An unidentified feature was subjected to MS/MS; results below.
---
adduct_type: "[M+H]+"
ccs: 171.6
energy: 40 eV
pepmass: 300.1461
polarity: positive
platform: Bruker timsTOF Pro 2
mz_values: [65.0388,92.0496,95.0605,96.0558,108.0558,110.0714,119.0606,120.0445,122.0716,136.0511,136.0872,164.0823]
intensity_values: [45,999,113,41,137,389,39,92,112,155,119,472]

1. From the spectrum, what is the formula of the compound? C15H17N5O2
2. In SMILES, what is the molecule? Cc1cccc(C(=O)NC2CCN(c3cnn(C)c3)C2=O)n1
